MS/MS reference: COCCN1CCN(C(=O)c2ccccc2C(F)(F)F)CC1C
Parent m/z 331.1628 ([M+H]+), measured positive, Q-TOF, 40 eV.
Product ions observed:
102.092 ... 35 <C5H12NO+> | 145.026 ... 140 <C7H4F3+> | 150.035 ... 26 <C8H5FNO+> | 173.021 ... 999 <C8H4F3O+> | 256.095 ... 362 <C13H13F3NO+> | 274.105 ... 55 <C13H15F3NO2+>
